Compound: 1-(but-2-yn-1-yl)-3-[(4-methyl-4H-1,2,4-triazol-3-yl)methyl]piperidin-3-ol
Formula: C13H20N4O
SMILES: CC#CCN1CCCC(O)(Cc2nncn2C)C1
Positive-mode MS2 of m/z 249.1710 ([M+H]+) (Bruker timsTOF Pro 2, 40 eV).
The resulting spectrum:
70.0656/124 (C4H8N+)|77.0394/47 (C6H5+)|82.0658/97 (C5H8N+)|94.0654/122 (C6H8N+)|96.0812/240 (C6H10N+)|98.0606/643 (C5H8NO+)|98.0718/680 (C4H8N3+)|100.0762/154 (C5H10NO+)|106.0657/57 (C7H8N+)|112.0764/122 (C6H10NO+)|120.0812/39 (C8H10N+)|124.0773/45 (C7H10NO+)|133.0886/63 (C9H11N+)|134.0967/142 (C9H12N+)|148.1125/999 (C10H14N+)|152.1075/400 (C9H14NO+)
Ion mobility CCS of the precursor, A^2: 158.1
